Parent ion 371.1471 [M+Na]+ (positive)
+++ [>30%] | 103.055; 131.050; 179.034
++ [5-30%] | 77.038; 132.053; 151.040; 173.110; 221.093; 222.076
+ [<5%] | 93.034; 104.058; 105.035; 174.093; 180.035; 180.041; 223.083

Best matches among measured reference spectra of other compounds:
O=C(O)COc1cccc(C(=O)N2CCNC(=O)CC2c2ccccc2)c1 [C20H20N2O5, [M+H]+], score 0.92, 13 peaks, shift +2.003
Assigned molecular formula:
C20H20N4O2
How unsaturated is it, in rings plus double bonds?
13
Structure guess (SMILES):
CNC(=O)c1cccc(CCNC(=O)c2c[nH]nc2-c2ccccc2)c1
Which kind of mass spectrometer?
Bruker timsTOF Pro 2
Collision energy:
40 eV
CCS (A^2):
182.2
